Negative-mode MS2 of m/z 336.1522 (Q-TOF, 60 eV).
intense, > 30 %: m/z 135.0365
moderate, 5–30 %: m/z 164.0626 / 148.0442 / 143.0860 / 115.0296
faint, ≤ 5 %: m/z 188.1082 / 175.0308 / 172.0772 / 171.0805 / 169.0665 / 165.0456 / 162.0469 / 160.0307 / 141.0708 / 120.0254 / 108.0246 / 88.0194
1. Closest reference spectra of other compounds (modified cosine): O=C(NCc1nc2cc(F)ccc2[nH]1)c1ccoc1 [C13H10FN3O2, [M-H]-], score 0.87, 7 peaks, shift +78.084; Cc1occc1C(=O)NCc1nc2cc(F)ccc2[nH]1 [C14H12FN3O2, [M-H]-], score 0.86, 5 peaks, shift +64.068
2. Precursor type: [M-H]-
3. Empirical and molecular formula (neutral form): C20H20FN3O
4. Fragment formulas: 164.0626 C8H7FN3-, 148.0442 C8H5FN2-, 143.0860 C11H11-, 135.0365 C7H4FN2-, 115.0296 C7H3N2-
5. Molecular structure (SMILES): CC1(C(=O)NCc2nc3cc(F)ccc3[nH]2)CCc2ccccc2C1
